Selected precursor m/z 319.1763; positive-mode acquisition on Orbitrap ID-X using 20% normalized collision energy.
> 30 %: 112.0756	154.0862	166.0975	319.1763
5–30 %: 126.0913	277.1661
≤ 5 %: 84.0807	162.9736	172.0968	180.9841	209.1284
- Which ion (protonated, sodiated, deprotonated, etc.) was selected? [M+H]+
- MONOISOTOPIC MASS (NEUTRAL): 318.1692
- Which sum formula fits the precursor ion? C16H23N4O3+
- Assign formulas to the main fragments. 277.1661 C14H21N4O2+, 166.0975 C8H12N3O+, 154.0862 C8H12NO2+, 126.0913 C7H12NO+, 112.0756 C6H10NO+
- Formula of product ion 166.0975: C8H12N3O+
- Neutral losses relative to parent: C2H2O (ketene) to 277.1661
- Substructure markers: 84.0807 = tetrahydropyridinium (piperidine type)
- Give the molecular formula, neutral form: C16H22N4O3
- Index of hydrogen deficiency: 8
- Notes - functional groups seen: amide; pyridine; piperidine
- Deduced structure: n1ccc(C(=O)N(C)C)cc1NC(=O)C1CCCN(C(C)=O)C1
